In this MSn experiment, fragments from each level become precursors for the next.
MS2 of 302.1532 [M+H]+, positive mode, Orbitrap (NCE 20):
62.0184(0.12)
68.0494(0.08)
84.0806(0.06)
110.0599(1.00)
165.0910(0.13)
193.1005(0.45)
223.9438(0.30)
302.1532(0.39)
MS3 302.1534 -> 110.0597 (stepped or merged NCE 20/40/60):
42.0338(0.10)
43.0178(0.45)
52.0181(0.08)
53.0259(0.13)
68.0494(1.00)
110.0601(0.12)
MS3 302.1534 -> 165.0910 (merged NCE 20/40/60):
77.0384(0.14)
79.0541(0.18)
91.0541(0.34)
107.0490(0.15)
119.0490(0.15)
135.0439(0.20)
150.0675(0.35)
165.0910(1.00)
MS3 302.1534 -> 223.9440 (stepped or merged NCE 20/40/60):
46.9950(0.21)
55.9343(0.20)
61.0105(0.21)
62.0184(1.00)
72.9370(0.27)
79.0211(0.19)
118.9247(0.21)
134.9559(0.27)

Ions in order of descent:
C13H24N3O3S+ -(C7H16N2O2S)-> C6H8NO+
1. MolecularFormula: C13H23N3O3S
2. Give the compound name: N-{1-[(3,5-dimethyl-1,2-oxazol-4-yl)methyl]piperidin-3-yl}-N-methylmethanesulfonamide
3. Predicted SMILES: Cc1noc(C)c1CN1CCCC(N(C)S(C)(=O)=O)C1
